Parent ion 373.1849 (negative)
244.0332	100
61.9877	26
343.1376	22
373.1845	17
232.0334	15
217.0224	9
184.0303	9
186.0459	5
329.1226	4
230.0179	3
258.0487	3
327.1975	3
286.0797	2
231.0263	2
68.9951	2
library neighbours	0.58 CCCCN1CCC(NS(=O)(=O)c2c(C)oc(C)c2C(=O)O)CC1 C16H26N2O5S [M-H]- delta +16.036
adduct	[M-H]-
candidate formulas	C20H32F2S2 (+2.2 ppm), C18H29F2N2O2P (-3.5 ppm), C16H33Cl2FN2O2 (+5.0 ppm), C20H27FN4S (-5.0 ppm); 32 CHNOPSFCl formulas within 5 ppm
formula	C20H27FN4S
fragments	343.1376 C18H20FN4S-, 232.0334 C11H7FN3S-, 184.0303 C10H3FN3-
smiles	CCN(CC)CCCC(C)Nc1c(C#N)c(SC)nc2ccc(F)cc12
instrument	Orbitrap ID-X
collision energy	NCE 45
